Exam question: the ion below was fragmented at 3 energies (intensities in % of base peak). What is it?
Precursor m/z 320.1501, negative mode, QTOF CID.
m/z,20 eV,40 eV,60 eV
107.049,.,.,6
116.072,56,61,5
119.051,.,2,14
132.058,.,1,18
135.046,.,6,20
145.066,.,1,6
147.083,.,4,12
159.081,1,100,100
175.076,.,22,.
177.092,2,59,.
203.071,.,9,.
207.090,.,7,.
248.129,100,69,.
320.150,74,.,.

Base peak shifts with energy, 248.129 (C14H18NO3-) first, then 159.081 (C11H11O-) at the top of the ramp.
Adduct	[M-H]-
Fragments	248.129 C14H18NO3-, 177.092 C11H13O2-, 175.076 C11H11O2-, 159.081 C11H11O-, 147.083 C10H11O-, 135.046 C8H7O2-, 132.058 C9H8O-, 119.051 C8H7O-
Formula	C17H23NO5
Smiles	CCN(CCC(=O)O)C(=O)CCc1ccc2c(c1)OCCCO2
